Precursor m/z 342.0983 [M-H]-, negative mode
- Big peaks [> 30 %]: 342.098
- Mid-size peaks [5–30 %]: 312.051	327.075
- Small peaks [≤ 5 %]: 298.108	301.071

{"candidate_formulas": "C18H17NO6 (0.0 ppm), C10H19ClFN5O5 (-0.9 ppm), C9H19F2N7OS2 (-1.4 ppm), C13H20F3NO4S (-2.7 ppm), C11H15ClFN9O (-4.8 ppm); 37 CHNOPSFCl formulas within 5 ppm", "formula": "C18H17NO6", "precursor_ion": "C18H16NO6-", "np_class": "Polyketides > Aromatic polyketides", "smiles": "CC(=O)c1c(O)c(C)c(O)c2c1OC1=CC(=O)C(=C(C)N)C(=O)C12C", "name": "Usenamine A", "reported_from": "Dolichousnea longissima", "instrument": "Orbitrap ID-X", "collision_energy": "NCE 20"}
